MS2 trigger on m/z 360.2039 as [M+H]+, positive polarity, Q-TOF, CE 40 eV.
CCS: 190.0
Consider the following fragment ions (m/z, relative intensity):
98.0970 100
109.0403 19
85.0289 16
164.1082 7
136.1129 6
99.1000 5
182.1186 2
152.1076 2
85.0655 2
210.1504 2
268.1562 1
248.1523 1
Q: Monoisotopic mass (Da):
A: 359.1957
Q: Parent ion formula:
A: C18H26N5O3+
Q: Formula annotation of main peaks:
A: 164.1082 C10H14NO+; 136.1129 C9H14N+; 109.0403 C5H5N2O+; 98.0970 C6H12N+; 85.0289 C4H5O2+
Q: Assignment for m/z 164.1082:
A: C10H14NO+
Q: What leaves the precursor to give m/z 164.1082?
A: C8H12N4O2
Q: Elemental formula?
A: C18H25N5O3
Q: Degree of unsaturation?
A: 9
Q: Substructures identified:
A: amide, pyrazole
Q: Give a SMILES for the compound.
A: CCOC1CC1C(=O)N1CCCCCC1c1noc(-c2cnn(C)c2)n1
Q: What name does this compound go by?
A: 1-(2-ethoxycyclopropanecarbonyl)-2-[5-(1-methyl-1H-pyrazol-4-yl)-1,2,4-oxadiazol-3-yl]azepane
